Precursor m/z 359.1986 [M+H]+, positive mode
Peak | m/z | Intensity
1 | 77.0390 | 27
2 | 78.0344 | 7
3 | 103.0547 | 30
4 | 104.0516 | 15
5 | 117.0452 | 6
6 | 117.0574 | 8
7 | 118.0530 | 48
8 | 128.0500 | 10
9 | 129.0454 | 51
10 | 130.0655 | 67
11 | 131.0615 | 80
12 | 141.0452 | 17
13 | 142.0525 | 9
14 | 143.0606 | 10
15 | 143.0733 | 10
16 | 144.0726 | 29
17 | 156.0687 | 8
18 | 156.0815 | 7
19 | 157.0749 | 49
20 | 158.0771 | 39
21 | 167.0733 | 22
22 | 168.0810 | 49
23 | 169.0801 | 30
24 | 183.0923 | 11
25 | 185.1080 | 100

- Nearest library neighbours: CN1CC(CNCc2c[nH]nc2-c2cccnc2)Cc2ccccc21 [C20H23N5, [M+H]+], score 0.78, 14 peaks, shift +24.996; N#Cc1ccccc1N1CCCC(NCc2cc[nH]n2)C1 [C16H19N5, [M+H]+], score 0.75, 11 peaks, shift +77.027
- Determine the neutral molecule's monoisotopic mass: 358.1906
- Which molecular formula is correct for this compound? C21H22N6
- What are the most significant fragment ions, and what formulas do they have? 185.1080 C12H13N2+; 168.0810 C12H10N+; 131.0615 C8H7N2+; 130.0655 C9H8N+; 129.0454 C8H5N2+
- Substructure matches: secondary amine; aniline nitrogen; nitrile; benzene ring; pyridine; piperidine; pyrazole
- Translate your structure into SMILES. N#Cc1ccccc1N1CCCC(NCc2c[nH]nc2-c2cccnc2)C1
- MS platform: Bruker timsTOF Pro 2
- CE: 60 eV
- CCS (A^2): 183.9
